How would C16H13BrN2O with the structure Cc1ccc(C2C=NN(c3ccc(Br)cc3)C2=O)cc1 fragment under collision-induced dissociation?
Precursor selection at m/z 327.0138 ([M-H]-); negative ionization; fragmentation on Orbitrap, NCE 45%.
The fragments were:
S (30-100%)	78.918 [Br-], 130.065 [C9H8N-]
M (5-30%)	169.960 [C6H5BrN-], 327.012 [C16H12BrN2O-]
